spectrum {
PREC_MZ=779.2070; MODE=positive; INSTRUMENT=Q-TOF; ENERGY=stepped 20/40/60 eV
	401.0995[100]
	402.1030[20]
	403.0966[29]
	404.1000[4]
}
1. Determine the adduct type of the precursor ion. [2M+Na]+
2. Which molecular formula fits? C17H19ClN4O4
